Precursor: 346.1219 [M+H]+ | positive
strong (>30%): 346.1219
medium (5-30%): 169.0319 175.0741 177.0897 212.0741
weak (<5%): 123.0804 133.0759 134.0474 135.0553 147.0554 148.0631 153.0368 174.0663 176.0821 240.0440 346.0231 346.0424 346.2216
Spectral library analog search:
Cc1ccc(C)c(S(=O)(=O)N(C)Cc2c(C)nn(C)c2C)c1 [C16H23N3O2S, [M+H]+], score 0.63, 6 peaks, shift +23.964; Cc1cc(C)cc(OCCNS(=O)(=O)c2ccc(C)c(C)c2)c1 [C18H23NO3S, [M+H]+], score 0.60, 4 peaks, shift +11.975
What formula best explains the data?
C17H19N3O3S
Formula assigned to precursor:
C17H20N3O3S+
Note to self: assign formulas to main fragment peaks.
212.0741 C10H14NO2S+, 177.0897 C9H11N3O+, 175.0741 C9H9N3O+
Structure, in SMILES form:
Cc1ccc(S(=O)(=O)NCCn2cc(-c3ccco3)cn2)cc1C
Instrument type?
Orbitrap ID-X
Energy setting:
NCE 20
